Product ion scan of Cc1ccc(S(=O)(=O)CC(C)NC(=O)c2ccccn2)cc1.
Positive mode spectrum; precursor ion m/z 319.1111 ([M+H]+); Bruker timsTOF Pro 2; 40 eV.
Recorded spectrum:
78.0342 (516), 91.0545 (999), 105.0450 (554), 106.0290 (164), 139.0219 (105), 155.0166 (158), 163.0868 (116)
